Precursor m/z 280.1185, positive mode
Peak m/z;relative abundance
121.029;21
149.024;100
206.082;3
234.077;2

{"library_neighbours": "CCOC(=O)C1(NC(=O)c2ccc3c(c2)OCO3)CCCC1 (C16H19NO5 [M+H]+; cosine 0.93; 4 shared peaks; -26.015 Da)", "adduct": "[M+H]+", "formula": "C14H17NO5", "groups": "ester; amide; benzene ring", "smiles": "CCOC(=O)C(C)(C)NC(=O)c1ccc2c(c1)OCO2", "instrument": "Bruker timsTOF Pro 2", "collision_energy": "20/40/60 eV combined"}
